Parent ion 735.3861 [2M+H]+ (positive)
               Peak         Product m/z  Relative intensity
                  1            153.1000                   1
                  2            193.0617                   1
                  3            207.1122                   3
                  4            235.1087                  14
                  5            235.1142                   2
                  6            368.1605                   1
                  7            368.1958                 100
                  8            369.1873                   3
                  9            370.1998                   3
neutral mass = 367.1896
formula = C21H25N3O3
fragments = 368.1958 C21H26N3O3+, 235.1087 C12H15N2O3+, 207.1122 C11H15N2O2+
smiles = CCCn1cc(NC(=O)C2CC(=O)N(CCc3ccccc3)C2)ccc1=O
instrument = Bruker timsTOF Pro 2
collision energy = 20/40/60 eV combined
ccs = 283.7
